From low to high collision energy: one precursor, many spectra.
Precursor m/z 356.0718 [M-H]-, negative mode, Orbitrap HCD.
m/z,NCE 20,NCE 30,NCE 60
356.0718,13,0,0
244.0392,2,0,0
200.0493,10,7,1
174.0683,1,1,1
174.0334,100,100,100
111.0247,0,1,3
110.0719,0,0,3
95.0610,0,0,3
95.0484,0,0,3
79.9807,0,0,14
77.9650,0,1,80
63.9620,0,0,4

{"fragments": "79.9807 H2NO2S-, 77.9650 NO2S-", "formula": "C14H16FN3O5S", "smiles": "Cc1cnn(C)c1S(=O)(=O)NCC(Oc1ccc(F)cc1)C(=O)O"}
